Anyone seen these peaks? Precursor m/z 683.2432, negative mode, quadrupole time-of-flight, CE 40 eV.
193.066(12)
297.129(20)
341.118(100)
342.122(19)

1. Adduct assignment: [2M-H]-
2. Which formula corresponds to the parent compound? C15H22N2O5S
3. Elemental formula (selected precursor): C30H43N4O10S2-
4. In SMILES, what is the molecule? Cc1cc(C(=O)O)cc(S(=O)(=O)NCCN2CCOCC2)c1C
